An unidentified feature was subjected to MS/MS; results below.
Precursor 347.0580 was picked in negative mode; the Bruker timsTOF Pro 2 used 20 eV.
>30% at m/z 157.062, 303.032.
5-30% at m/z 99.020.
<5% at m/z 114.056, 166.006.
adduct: [M-H]-
formula: C14H18Cl2N2O4
smiles: C(C)(CO)NC(=O)C(NC(=O)c1cc(Cl)ccc1Cl)C(C)O
name: 2-[(2,5-dichlorophenyl)formamido]-3-hydroxy-N-(1-hydroxypropan-2-yl)butanamide
